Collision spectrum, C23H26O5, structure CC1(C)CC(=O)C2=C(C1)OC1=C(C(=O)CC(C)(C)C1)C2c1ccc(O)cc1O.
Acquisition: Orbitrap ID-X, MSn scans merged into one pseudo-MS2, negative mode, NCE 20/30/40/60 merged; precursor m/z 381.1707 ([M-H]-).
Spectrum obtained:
mz <- c(57.0344, 81.0344, 97.0657, 139.0762, 225.0551, 226.0628, 241.0863, 381.1693)
intensity <- c(9, 5, 7, 75, 74, 7, 100, 34)
label <- c("C3H5O-", "C5H5O-", "C6H9O-", "C8H11O2-", "C14H9O3-", "C14H10O3-", "C15H13O3-", "C23H25O5-")
